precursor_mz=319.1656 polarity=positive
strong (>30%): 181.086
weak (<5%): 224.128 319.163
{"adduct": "[M+H]+", "neutral_mass": "318.1580", "formula": "C17H22N2O4", "precursor_ion": "C17H23N2O4+", "smiles": "COc1cc(CNCCOc2ccccn2)cc(OC)c1OC", "instrument": "Orbitrap ID-X", "collision_energy": "NCE 15%"}
